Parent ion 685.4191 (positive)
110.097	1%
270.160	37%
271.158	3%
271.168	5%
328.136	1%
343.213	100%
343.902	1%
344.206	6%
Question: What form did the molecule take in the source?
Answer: [2M+H]+
Question: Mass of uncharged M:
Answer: 342.2056
Question: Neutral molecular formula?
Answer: C19H26N4O2
Question: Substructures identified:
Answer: amide; tertiary amine; nitrile; benzene ring; piperidine
Question: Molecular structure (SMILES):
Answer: CN(C)C(=O)CN1CCC(CNC(=O)c2cccc(CC#N)c2)CC1
Question: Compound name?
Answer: 3-(cyanomethyl)-N-({1-[(dimethylcarbamoyl)methyl]piperidin-4-yl}methyl)benzamide
Question: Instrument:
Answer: Bruker timsTOF Pro 2
Question: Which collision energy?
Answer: 20/40/60 eV combined
